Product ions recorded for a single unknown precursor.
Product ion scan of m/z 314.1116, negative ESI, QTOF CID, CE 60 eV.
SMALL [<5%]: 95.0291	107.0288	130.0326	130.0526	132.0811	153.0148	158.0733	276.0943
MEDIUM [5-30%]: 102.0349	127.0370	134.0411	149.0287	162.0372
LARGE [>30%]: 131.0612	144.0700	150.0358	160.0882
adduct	[M-H]-
formula	C17H15F2N3O
smiles	Cc1ccc2[nH]c(CNC(=O)Cc3c(F)cccc3F)nc2c1
